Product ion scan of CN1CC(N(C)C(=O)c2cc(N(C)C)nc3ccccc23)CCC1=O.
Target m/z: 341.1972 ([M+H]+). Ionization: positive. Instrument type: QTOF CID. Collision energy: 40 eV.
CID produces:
84.0810 4
91.0551 3
112.0760 8
128.0495 2
130.0653 16
142.0651 6
144.0812 27
154.0656 5
156.0686 6
170.0609 5
170.0842 7
171.0923 100
173.1080 5
199.0875 47
212.1194 2
230.1294 21
341.1966 8
